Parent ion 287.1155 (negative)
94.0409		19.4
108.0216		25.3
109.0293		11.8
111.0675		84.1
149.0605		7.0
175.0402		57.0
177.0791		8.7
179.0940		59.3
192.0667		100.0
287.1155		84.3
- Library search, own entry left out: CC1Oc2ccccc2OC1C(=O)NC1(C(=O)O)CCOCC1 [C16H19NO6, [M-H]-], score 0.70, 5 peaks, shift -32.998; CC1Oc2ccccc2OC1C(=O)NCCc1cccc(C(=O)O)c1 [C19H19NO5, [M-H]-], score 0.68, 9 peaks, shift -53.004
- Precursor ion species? [M-H]-
- Anyone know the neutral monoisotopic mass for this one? 288.1222
- Formula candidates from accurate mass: C8H22Cl2N6O (-1.5 ppm), C13H24Cl2F2 (+1.6 ppm), C14H16N4O3 (+1.9 ppm), C10H21FO8 (+2.5 ppm), C11H20ClF3N2O (+4.0 ppm); 15 CHNOPSFCl formulas within 5 ppm
- Which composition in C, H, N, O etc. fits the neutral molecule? C14H16N4O3
- Which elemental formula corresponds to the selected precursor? C14H15N4O3-
- Major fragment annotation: 192.0667 C10H10NO3-; 179.0940 C8H11N4O-; 111.0675 C4H7N4-
- What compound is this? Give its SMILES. CC(NC(=O)C1Oc2ccccc2OC1C)c1ncn[nH]1
- MS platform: Orbitrap ID-X
- Which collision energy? NCE 20%
